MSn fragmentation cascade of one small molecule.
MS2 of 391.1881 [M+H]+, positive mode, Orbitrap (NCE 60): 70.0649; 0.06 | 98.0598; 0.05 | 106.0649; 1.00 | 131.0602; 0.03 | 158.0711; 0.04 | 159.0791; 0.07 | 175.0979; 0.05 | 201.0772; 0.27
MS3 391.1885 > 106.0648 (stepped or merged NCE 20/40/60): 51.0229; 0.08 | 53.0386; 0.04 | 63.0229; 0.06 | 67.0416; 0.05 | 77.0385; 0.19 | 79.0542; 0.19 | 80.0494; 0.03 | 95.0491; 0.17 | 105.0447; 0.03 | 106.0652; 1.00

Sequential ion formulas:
C21H23N6O2+ -(C14H15N5O2)-> C7H8N+
formula	C21H22N6O2
smiles	n1cc(CNC(=O)Nc2ccc(CN3CCCC3=O)cc2)ccc1-n1ccnc1
